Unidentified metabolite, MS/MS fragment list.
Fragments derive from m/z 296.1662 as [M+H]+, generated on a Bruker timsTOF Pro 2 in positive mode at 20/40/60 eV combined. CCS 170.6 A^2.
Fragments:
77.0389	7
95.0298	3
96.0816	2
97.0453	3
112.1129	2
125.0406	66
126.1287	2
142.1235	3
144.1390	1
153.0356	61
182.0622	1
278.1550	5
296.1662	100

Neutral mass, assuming [M+H]+: 296.1662 - 1.0073 = 295.1589 Da.
Of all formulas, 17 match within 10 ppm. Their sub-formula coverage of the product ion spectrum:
C9H22FN7OS -0.5 ppm, 51%
C16H22FNO3 +1.9 ppm, 100%
C12H21N7S +3.4 ppm, 51%
C19H21NO2 +5.7 ppm, 96%
C14H22ClN5 +8.6 ppm, 51%
Since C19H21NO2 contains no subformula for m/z 95.0298, and C16H22FNO3 yields C6H4F+, the latter is preferred.
With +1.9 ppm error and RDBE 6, C16H22FNO3 fits the fragments better than the alternatives.
MS2 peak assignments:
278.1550 C16H21FNO2+, loss of water (H2O)
153.0356 C8H6FO2+, loss of C8H17NO
142.1235 C8H16NO+, loss of C8H7FO2
125.0406 C7H6FO+, loss of C9H17NO2
97.0453 C6H6F+, loss of C10H17NO3
95.0298 C6H4F+, loss of C10H19NO3
77.0389 C6H5+, loss of C10H18FNO3; phenyl
Q: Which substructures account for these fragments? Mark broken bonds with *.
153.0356 *Cc1ccc(C(=O)O)cc1F
142.1235 *N1CCC(CO)(CCC)C1
125.0406 *C(=O)c1ccc(*)c(F)c1
97.0453 *c1ccc(*)c(F)c1
Structure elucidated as CCCC1(CO)CCN(Cc2ccc(C(=O)O)cc2F)C1; its formula is C16H22FNO3.
